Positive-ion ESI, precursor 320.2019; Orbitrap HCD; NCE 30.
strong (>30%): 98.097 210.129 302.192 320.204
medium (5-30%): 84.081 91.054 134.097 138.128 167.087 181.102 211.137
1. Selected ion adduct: [M+H]+
2. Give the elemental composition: C22H25NO
3. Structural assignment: OC(CC#CCN1CCCCC1)(c1ccccc1)c1ccccc1
